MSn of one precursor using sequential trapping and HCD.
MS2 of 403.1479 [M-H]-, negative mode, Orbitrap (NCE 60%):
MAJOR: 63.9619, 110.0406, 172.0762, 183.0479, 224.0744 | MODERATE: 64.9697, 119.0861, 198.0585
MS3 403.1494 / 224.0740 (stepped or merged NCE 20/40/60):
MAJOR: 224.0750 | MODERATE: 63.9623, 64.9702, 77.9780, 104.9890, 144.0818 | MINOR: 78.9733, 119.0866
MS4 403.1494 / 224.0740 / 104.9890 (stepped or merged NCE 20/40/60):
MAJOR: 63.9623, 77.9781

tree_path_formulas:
C21H24FN2O3S-, minus C10H10FNO gives C11H14NO2S-, minus C9H11 gives C2H3NO2S-
1. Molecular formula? C21H25FN2O3S
2. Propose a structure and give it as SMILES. Cc1cc(C)c(S(=O)(=O)N2CCCC(C(=O)Nc3ccccc3F)C2)c(C)c1
